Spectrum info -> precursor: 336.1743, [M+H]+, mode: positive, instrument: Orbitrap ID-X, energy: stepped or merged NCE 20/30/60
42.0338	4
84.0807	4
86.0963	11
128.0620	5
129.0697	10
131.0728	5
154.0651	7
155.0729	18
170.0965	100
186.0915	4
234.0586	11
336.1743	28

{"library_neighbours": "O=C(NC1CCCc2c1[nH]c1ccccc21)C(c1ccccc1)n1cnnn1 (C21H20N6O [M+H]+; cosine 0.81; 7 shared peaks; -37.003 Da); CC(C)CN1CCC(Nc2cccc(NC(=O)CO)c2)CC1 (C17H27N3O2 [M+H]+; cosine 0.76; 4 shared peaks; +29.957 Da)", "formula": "C17H25N3O2S", "fragments": "234.0586 C12H12NO2S+; 170.0965 C12H12N+; 155.0729 C11H9N+; 129.0697 C10H9+; 86.0963 C5H12N+", "class": "Naphthalene sulfonic acids and derivatives", "name": "Dansylcadaverine", "smiles": "C(CCCCN)NS(=O)(=O)c1cccc2c(N(C)C)cccc12"}
